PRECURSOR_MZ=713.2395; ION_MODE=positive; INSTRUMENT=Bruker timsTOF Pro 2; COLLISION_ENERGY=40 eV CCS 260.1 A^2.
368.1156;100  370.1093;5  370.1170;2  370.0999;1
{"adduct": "[2M+Na]+", "formula": "C16H19N5O2S"}
